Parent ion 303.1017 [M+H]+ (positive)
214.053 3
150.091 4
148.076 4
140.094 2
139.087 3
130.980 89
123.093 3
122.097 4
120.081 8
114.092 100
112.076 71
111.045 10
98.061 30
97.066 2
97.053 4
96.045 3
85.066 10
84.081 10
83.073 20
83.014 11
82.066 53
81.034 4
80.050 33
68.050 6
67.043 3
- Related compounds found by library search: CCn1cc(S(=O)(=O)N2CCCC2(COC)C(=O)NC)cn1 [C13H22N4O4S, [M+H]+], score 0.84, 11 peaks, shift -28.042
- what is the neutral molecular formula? C12H18N2O5S
- Peak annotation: 130.980 C4H3O3S+; 114.092 C6H12NO+; 112.076 C6H10NO+
- Can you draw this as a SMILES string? CNC(=O)C1(COC)CCCN1S(=O)(=O)c1ccoc1
- Instrument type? Bruker timsTOF Pro 2
- Collision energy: 40 eV
- Collision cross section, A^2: 159.8
